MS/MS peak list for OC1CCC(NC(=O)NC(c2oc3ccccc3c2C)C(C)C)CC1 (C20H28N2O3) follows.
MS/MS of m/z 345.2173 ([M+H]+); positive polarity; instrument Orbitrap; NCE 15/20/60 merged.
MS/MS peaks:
# over 30%
72.080 [C4H10N+], 187.112 [C13H15O+]
# 5 to 30%
55.054 [C4H7+], 117.069 [C9H9+], 131.049 [C9H7O+], 145.064 [C10H9O+], 172.088 [C12H12O+], 213.160 [C11H21N2O2+]
# up to 5%
43.018 [C2H3O+], 91.054 [C7H7+], 159.080
